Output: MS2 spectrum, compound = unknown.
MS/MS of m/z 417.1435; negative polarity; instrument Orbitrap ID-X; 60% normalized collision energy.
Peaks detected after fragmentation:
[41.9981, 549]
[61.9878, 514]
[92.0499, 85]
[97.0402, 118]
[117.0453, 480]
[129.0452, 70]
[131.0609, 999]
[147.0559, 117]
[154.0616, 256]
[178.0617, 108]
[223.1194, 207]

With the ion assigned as [M+Cl]-, the free molecule has mass 417.1435 - 34.9694 = 382.1741.
A 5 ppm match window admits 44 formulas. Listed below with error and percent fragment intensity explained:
C18H26N2O7 +0.3 ppm, 90%
C13H23N10O2P -0.5 ppm, 85%
C19H22N6O3 -3.2 ppm, 100%
C19H27FN2O3S +3.8 ppm, 90%
The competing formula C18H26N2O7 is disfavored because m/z 154.0616, explained by C19H22N6O3 as C6H8N3O2-, is not a subformula ion of it.
Formula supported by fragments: C19H22N6O3, -3.2 ppm, RDBE 12.
Peak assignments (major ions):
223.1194 C10H15N4O2-, loss of C9H7ClN2O
178.0617 C8H8N3O2-, loss of C11H14ClN3O
154.0616 C6H8N3O2-, loss of C13H14ClN3O
131.0609 C8H7N2-, loss of C11H15ClN4O3
129.0452 C8H5N2-, loss of C11H17ClN4O3
117.0453 C7H5N2-, loss of C12H17ClN4O3
97.0402 C4H5N2O-, loss of C15H17ClN4O2
92.0499 C6H6N-, loss of C13H16ClN5O3
41.9981 CNO-, loss of C18H22ClN5O2; cyanate
Fragmentation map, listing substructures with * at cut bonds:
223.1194 *NC1CCN(c2cc(=O)n(C)c(=O)n2C)C1
154.0616 *N(*)c1cc(=O)n(C)c(=O)n1C
131.0609 *Cn1cnc2ccccc21
129.0452 *Cn1cnc2ccccc21
Best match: c1c(N2CCC(NC(=O)Cn3cnc4ccccc43)C2)n(C)c(=O)n(C)c1=O [C19H22N6O3]
